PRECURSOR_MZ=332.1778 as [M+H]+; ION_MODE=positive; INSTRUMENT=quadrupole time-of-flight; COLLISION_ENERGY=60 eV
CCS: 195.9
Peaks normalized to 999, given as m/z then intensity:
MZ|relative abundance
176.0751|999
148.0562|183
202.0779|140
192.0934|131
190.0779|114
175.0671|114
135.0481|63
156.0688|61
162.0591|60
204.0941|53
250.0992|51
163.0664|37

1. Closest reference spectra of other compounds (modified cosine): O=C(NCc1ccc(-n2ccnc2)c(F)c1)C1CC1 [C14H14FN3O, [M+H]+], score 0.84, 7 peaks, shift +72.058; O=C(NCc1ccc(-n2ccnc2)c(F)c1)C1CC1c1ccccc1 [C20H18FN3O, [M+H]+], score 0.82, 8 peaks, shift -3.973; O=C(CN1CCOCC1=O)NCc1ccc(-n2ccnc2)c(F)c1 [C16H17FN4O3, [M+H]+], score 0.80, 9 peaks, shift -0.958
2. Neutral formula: C18H22FN3O2
3. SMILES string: O=C(COC1CCCCC1)NCc1ccc(-n2ccnc2)c(F)c1
